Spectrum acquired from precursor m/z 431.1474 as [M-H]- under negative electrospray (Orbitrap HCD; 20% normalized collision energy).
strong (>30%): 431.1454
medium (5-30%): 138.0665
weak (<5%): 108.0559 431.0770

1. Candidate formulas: C22H20N6O4 (+0.2 ppm), C19H21FN6O5 (-2.5 ppm), C13H25F5N2O8 (+3.6 ppm); 104 CHNOPSFCl formulas within 5 ppm
2. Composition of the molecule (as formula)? C22H20N6O4
3. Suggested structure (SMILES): Cc1cnc(NC(=O)c2cc(Oc3cnc(C(=O)N(C)C)nc3)c3cc(C)oc3c2)cn1
